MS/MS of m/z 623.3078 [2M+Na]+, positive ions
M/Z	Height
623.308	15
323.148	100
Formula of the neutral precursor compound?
C16H20N4O2
PRECURSOR_FORMULA:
C32H40N8NaO4+
Major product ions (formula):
323.148 C16H20N4NaO2+
Instrument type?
Bruker timsTOF Pro 2
CE:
20 eV
CCS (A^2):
262.1
